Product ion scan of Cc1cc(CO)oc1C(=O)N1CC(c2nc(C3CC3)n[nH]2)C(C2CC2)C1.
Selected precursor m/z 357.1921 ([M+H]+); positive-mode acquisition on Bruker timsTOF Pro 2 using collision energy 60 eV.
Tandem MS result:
Mass	abundance
80.050	3
83.049	38
91.055	3
94.065	2
95.049	5
108.081	5
109.029	2
110.072	6
111.045	2
122.061	2
122.072	4
123.044	4
123.080	9
136.088	7
139.040	100
148.087	2
160.088	6
174.103	6
186.103	6
188.119	14
CCS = 187.5
